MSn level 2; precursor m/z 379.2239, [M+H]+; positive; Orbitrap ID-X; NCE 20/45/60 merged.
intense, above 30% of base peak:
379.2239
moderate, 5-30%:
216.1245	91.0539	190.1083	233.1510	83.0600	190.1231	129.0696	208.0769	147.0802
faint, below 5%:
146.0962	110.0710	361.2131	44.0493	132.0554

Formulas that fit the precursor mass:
C17H31FN2O6 (0.0 ppm), C21H26N6O (-0.5 ppm), C26H28F2 (+1.9 ppm); 24 CHNOPSFCl formulas within 5 ppm
What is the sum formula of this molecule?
C21H26N6O
Are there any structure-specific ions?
91.0539 = benzyl/tropylium
Can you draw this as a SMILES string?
Cc1nc(NCCNC(=O)CCCc2ccccc2)cc(-n2ccnc2C)n1
